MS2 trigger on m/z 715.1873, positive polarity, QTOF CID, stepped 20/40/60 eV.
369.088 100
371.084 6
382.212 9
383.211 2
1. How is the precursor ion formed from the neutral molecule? [2M+Na]+
2. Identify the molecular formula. C17H18N2O4S
